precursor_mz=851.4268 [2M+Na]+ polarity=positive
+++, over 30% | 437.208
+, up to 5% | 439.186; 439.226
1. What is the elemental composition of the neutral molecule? C21H27FN6O2
2. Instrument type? Bruker timsTOF Pro 2
3. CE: 20 eV
4. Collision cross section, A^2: 290.0
